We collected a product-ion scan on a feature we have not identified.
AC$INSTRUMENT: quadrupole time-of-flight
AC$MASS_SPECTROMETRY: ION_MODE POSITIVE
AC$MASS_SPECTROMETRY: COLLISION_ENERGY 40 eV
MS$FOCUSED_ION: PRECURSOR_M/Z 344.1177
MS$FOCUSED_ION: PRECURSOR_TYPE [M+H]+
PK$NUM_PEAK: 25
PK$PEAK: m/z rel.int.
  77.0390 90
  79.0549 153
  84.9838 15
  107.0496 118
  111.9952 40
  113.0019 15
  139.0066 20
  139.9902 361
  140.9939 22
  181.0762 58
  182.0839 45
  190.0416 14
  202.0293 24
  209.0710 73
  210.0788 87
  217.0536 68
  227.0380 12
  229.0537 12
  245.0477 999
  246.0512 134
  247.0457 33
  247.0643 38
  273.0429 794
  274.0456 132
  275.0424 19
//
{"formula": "C18H18ClN3O2", "groups": "amide; benzene ring; pyridine; aryl chloride", "smiles": "c1(Cl)cnccc1C(=O)Nc1cc(C(=O)NCC2CC2)ccc1C"}
